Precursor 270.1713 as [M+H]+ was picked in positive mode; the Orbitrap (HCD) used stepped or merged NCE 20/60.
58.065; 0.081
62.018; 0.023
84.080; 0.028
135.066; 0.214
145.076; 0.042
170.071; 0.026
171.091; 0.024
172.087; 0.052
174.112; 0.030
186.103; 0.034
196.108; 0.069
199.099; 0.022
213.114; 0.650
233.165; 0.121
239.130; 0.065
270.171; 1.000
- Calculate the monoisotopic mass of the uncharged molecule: 269.1640
- Formula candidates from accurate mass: C15H19N5 (-0.1 ppm), C11H24FNO5 (+0.6 ppm), C7H23N7O2S (+2.3 ppm), C12H20FN5O (-4.3 ppm), C14H23NO4 (+4.9 ppm)
- Determine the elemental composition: C15H19N5
- State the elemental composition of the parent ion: C15H20N5+
- Structure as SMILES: CN1CCN(c2cc(-c3ccccc3)nc(N)n2)CC1
